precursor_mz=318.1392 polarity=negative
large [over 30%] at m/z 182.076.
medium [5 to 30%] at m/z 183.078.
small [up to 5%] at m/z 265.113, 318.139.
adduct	[M-H]-
candidate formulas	C15H21N5OS (-0.6 ppm), C15H27ClNO2P (-1.0 ppm), C16H22N3O2P (+4.7 ppm), C7H20ClF2N9O (+5.4 ppm); 32 CHNOPSFCl formulas within 10 ppm
formula	C15H21N5OS
smiles	s1c(NC(=O)N(CCC#N)C2CC2)nnc1C1CCCCC1
instrument	Bruker timsTOF Pro 2
collision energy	20 eV
ccs	185.7
